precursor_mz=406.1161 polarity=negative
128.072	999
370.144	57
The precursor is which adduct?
[M+Cl]-
Monoisotopic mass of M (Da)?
371.1481
Molecular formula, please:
C19H21N3O5
Degree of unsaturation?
11
Output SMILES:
COc1ccc(Oc2ccc(NC(=O)N3CCCC(C(=O)O)C3)cn2)cc1
MS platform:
Bruker timsTOF Pro 2
Which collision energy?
20/40/60 eV combined
